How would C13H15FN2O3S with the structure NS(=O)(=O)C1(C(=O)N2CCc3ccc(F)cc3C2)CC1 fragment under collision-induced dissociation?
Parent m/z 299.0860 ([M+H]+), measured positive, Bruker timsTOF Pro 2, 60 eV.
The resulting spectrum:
133.046 (rel. int. 100) 160.056 (rel. int. 100) 115.055 (rel. int. 62) 123.061 (rel. int. 61) 148.057 (rel. int. 61) 135.049 (rel. int. 54) 134.042 (rel. int. 49) 135.061 (rel. int. 42) 109.045 (rel. int. 41) 140.050 (rel. int. 39) 150.072 (rel. int. 37) 117.058 (rel. int. 24) 152.087 (rel. int. 21) 103.055 (rel. int. 21) 158.040 (rel. int. 21) 146.054 (rel. int. 14) 101.039 (rel. int. 12) 121.045 (rel. int. 10) 113.040 (rel. int. 9) 132.081 (rel. int. 8)
CCS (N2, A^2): 163.9
